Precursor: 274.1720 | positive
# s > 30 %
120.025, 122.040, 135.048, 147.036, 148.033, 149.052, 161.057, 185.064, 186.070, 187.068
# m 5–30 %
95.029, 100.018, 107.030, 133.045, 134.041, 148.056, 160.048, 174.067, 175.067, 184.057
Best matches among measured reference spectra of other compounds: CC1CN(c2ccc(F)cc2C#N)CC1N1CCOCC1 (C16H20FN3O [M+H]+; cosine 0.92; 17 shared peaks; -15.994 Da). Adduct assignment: [M+H]+. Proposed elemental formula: C16H20FN3. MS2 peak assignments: 185.064 C12H8FN+; 147.036 C8H4FN2+; 120.025 C7H3FN+. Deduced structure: Fc1ccc(N2CCC(N3CCCC3)CC2)c(C#N)c1. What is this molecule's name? 5-fluoro-2-[4-(pyrrolidin-1-yl)piperidin-1-yl]benzonitrile. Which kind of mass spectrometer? Bruker timsTOF Pro 2. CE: 60 eV. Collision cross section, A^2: 157.4.
